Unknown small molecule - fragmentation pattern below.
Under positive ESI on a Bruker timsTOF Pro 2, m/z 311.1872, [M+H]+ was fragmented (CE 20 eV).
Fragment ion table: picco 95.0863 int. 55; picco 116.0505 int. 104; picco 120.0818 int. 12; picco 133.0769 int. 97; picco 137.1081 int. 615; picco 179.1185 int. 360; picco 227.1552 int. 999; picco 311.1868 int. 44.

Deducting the [M+H]+ adduct from the precursor gives 311.1872 - 1.0073 = 310.1799 Da.
Formula: C18H22N4O, +1.8 ppm, RDBE 10 (one of 24 candidates at 10 ppm).
Consistent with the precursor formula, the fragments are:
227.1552 C15H19N2+, loss of C3H4N2O
179.1185 C10H15N2O+, loss of C8H8N2
137.1081 C8H13N2+, loss of C10H10N2O
133.0769 C8H9N2+, loss of C10H14N2O
116.0505 C8H6N+, loss of C10H17N3O
95.0863 C7H11+, loss of C11H12N4O
Fragment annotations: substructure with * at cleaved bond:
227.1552 *C1(NCc2ccc(C#N)cc2)CCCCCC1
179.1185 *C1(c2noc(C)n2)CCCCCC1
133.0769 *NCc1ccc(C#N)cc1
116.0505 *Cc1ccc(C#N)cc1
In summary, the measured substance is Cc1nc(C2(NCc3ccc(C#N)cc3)CCCCCC2)no1, of composition C18H22N4O.
